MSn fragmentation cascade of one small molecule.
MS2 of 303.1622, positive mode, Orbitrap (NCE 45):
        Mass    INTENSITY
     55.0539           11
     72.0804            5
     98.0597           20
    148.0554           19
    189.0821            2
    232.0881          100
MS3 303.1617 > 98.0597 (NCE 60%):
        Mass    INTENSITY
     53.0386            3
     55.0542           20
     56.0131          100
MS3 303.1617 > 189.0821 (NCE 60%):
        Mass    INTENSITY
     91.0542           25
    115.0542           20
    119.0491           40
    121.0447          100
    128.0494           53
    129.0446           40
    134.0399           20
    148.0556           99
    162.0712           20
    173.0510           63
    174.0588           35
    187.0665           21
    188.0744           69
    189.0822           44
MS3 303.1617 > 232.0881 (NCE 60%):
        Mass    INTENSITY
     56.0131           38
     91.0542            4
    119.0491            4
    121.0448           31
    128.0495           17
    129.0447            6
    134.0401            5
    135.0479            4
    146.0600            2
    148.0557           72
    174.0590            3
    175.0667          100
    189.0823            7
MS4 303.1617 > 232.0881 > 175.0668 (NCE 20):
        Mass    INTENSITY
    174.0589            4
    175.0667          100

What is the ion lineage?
C16H20FN4O+ -(C11H12FN3)-> C5H8NO+
C16H20FN4O+ -(C5H10N2O)-> C11H10FN2+
C16H20FN4O+ -(C4H9N)-> C12H11FN3O+ -(C2H3NO)-> C10H8FN2+
1. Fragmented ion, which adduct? [M+H]+
2. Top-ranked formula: C16H19FN4O
3. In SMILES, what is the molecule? Cc1nccn1-c1ccc(F)cc1CNC(=O)N1CCCC1
